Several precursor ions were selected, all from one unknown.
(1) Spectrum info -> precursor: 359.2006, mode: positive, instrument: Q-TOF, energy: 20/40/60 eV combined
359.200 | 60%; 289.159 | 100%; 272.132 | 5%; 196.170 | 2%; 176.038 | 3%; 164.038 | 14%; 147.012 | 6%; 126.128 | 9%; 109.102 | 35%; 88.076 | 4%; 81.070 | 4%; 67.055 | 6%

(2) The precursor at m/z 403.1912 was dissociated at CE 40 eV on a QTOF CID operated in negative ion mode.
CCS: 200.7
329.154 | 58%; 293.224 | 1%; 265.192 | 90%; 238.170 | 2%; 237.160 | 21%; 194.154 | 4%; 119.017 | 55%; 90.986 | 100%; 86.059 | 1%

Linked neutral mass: 358.1933 from 359.2006 as [M+H]+; 358.1930 from 403.1912 as [M+HCOO]-
FORMULA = C17H30N2O4S
FRAGMENTS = from the [M+HCOO]- precursor, 329.154 C15H25N2O4S-; 265.192 C15H25N2O2-; 237.160 C13H21N2O2-; 119.017 C4H7O2S-; 90.986 C2H3O2S-
SMILES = CCCC(=O)NCC1CCC(CNC(=O)C2CCCS2(=O)=O)CC1
